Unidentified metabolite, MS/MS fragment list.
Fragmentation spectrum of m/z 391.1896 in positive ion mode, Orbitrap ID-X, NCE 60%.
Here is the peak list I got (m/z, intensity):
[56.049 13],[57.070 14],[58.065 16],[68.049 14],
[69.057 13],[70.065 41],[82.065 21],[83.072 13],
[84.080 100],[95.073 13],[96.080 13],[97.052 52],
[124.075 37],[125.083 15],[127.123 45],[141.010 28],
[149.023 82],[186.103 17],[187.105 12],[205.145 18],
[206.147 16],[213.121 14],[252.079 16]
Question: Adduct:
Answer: [M+H]+
Question: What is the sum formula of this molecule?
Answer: C20H27ClN4O2
Question: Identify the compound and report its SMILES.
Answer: Cc1cc(C)n(CCN2CCCN(C(=O)COc3ccc(Cl)cc3)CC2)n1
